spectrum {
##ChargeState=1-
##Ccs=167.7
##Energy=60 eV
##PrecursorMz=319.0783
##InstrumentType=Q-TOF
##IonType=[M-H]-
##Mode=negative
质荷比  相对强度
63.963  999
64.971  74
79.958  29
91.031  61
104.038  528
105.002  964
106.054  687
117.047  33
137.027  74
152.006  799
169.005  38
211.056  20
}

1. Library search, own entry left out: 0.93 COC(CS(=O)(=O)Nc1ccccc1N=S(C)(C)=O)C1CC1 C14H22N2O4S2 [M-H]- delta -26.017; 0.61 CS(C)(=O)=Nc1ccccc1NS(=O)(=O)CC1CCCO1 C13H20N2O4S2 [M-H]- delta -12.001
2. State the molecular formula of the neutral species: C12H20N2O4S2
3. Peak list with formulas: 137.027 C4H9O3S-, 105.002 C3H5O2S-, 64.971 HO2S-, 63.963 O2S-
4. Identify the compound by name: N-(2-{[dimethyl(oxo)-lambda6-sulfanylidene]amino}phenyl)-2-methoxypropane-1-sulfonamide
5. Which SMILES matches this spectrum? COC(C)CS(=O)(=O)Nc1ccccc1N=S(C)(C)=O
